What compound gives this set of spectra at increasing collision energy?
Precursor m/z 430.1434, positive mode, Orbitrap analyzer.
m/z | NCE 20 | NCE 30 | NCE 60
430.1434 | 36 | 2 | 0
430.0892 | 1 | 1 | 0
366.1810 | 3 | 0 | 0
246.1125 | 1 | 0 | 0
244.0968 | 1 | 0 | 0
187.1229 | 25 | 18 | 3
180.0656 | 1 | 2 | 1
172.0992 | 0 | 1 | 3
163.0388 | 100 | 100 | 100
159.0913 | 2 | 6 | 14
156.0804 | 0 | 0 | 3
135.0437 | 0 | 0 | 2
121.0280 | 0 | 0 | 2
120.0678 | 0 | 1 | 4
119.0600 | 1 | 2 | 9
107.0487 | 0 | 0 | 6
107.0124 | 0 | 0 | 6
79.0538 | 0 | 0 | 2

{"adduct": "[M+H]+", "fragments": "187.1229 C12H15N2+; 163.0388 C9H7O3+; 159.0913 C10H11N2+", "formula": "C21H23N3O5S", "smiles": "C(=O)(c1cccc2c1OCCO2)N1CCC(N2c3ccccc3N(C)S2(=O)=O)CC1"}
